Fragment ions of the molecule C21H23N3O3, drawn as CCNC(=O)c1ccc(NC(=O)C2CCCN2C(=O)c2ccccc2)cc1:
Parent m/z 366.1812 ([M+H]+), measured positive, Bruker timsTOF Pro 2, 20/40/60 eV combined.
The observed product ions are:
202.0887  0.10
174.0920  0.25
105.0334  1.00
77.0400  0.13
